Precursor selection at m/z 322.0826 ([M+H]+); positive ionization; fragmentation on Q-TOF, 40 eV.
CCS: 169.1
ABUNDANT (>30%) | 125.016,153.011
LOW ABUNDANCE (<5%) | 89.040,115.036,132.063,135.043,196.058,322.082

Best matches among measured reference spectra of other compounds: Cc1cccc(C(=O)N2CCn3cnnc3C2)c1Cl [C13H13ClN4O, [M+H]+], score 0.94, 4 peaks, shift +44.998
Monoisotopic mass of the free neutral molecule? 321.0743
Formula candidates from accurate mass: C9H21ClFN3O2S2 (+1.7 ppm), C14H15ClF3NO2 (+3.1 ppm), C16H16ClNO4 (-4.6 ppm), C18H12FN3S (+5.4 ppm), C10H16N3O7P (+8.5 ppm); 70 CHNOPSFCl formulas within 10 ppm
Formula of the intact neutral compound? C14H15ClF3NO2
What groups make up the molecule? amide, alcohol, benzene ring, piperidine, trifluoromethyl, aryl chloride
Deduced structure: Cc1cc(C(=O)N2CCC(O)(C(F)(F)F)CC2)ccc1Cl
